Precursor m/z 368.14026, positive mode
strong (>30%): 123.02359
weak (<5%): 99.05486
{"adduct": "[M+H]+", "formula": "C20H18FN3O3", "precursor_ion": "C20H19FN3O3+", "smiles": "Cc1cc(NC(=O)C(Cc2ccccc2)NC(=O)c2ccccc2F)no1", "instrument": "Orbitrap ID-X", "collision_energy": "60% (normalized)"}
